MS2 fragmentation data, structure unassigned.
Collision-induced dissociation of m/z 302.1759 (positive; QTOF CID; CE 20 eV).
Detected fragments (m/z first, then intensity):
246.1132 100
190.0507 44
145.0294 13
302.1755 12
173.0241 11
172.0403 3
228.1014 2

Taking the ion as [M+H]+, the neutral mass is 302.1759 - 1.0073 = 301.1686 Da.
Neutral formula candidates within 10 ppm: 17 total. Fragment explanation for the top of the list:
C11H23N7OS +0.5 ppm, 99%
C9H25FN5O3P +2.4 ppm, 99%
C18H23NO3 +2.8 ppm, 100%
C13H24ClN5O +5.6 ppm, 100%
Fragment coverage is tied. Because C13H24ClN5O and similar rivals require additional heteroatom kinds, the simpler C18H23NO3 is chosen (+2.8 ppm; RDBE 8).
Reading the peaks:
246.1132 C14H16NO3+, loss of C4H8
190.0507 C10H8NO3+, loss of C8H16
173.0241 C10H5O3+, loss of C8H19N
145.0294 C9H5O2+, loss of C9H19NO
Likely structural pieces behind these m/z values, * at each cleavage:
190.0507 *N(*)C(=O)c1cc2ccccc2c(=O)o1
173.0241 *C(=O)c1cc2ccccc2c(=O)o1
145.0294 *c1cc2ccccc2c(=O)o1
Structure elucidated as CCC(C)N(C(=O)c1cc2ccccc2c(=O)o1)C(C)CC; its formula is C18H23NO3.
